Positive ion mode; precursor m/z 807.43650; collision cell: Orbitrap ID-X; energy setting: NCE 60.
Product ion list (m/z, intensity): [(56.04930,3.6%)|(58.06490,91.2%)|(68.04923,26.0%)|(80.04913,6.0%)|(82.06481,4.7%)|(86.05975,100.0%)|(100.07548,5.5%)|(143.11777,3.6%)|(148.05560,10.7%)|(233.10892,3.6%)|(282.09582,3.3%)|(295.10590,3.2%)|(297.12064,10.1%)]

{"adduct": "[M+H]+", "formula": "C42H56F2N8O6", "smiles": "CCC(NC(=O)C(C)NC)C(=O)N1CC(O)CC1Cc1c(-c2[nH]c3cc(F)ccc3c2CC2CC(O)CN2C(=O)C(CC)NC(=O)C(C)NC)[nH]c2cc(F)ccc12", "name": "Birinapant"}
